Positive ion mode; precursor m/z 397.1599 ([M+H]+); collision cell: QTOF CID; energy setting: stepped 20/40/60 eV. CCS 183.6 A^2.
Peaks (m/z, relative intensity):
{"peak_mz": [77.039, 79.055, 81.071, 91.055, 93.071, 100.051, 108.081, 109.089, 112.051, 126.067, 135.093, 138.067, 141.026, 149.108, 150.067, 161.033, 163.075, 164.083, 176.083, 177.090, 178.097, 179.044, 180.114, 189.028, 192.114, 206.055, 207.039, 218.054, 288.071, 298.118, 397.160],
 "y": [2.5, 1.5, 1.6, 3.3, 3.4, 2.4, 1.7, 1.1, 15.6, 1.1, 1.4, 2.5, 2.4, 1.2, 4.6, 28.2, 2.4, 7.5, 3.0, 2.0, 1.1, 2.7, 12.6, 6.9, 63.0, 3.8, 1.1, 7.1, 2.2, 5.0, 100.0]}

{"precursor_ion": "C17H20F3N6O2+", "formula": "C17H19F3N6O2", "smiles": "Cc1cc(C(F)(F)F)nc(C(=O)N2CCC(C3CC3)C2c2n[nH]c(=O)n2C)n1"}
